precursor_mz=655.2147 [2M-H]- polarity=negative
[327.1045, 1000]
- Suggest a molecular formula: C15H16N6OS
- Instrument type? Bruker timsTOF Pro 2
- CE: 20 eV
- Collision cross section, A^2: 242.6
